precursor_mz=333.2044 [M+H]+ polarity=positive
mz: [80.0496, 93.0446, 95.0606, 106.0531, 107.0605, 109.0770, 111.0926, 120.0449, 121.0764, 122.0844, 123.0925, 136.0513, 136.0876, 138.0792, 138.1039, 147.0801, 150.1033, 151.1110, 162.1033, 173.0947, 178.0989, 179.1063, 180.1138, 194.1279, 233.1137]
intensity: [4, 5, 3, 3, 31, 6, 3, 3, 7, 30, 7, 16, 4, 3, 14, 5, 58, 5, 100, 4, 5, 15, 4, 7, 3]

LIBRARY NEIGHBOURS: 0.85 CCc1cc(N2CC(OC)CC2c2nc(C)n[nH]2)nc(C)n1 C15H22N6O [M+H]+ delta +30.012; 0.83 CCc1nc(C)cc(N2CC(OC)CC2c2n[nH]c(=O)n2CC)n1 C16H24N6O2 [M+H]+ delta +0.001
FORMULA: C16H24N6O2
SMILES: CCc1cc(N2CC(OC)CC2c2n[nH]c(=O)n2CC)nc(C)n1
INSTRUMENT: Bruker timsTOF Pro 2
COLLISION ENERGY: 60 eV
CCS: 182.0
